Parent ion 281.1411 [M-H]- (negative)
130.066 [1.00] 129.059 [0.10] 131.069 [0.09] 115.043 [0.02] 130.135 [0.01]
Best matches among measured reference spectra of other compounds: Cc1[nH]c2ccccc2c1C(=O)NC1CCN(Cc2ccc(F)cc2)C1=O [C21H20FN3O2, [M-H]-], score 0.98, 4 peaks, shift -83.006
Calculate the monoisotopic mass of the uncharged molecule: 282.1481
Molecular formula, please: C16H18N4O
Annotate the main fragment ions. 130.066 C9H8N-, 129.059 C9H7N-
Substructures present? amide, benzene ring, indole, pyrazole
Translate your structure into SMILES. Cc1ccc2[nH]c(C(=O)Nc3c(C)nn(C)c3C)cc2c1
Instrument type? Bruker timsTOF Pro 2
Energy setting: 40 eV
CCS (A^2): 176.7
